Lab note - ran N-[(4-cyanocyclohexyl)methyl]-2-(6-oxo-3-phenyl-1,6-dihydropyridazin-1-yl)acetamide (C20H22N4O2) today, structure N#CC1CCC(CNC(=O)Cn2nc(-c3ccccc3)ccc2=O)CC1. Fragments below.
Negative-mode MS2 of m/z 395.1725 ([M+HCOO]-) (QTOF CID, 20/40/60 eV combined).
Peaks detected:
mz,intensity,formula
157.053,94,
158.061,13,
185.071,100,C11H9N2O-
349.167,27,C20H21N4O2-
